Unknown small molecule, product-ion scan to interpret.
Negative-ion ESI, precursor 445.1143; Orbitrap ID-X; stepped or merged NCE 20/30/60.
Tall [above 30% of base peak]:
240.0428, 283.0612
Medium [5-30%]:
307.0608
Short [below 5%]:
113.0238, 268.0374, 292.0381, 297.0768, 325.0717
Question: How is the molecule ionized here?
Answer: [M-H]-
Question: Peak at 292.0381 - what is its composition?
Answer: C17H8O5-
Question: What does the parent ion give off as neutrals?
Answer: C6H10O5 (an anhydrohexose) to 283.0612
Question: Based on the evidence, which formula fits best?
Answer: C22H22O10
Question: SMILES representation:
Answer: COc1cc(OC2OC(CO)C(O)C(O)C2O)c2c(c1)C(=O)c1cc(C)cc(O)c1C2=O
Question: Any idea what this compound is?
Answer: Rheochrysin
Question: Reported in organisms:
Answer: Fallopia multiflora, Dermocybe canaria, Rheum webbianum, Rheum ribes, among others
